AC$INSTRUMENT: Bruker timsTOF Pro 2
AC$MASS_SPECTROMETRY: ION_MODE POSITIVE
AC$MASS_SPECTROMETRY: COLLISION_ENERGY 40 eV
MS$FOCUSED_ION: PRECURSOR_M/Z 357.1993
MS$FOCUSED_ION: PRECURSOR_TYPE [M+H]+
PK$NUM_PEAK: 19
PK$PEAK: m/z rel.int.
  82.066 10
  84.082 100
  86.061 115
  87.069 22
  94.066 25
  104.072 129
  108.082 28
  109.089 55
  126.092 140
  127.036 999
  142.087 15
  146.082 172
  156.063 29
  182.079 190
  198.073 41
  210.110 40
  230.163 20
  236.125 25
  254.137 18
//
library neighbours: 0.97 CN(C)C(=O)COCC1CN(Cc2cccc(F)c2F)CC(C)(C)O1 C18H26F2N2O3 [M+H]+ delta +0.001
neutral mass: 356.1911
formula: C18H26F2N2O3
smiles: Fc1cccc(F)c1CN1CC(COCC(=O)N(C)C)OC(C)(C)C1
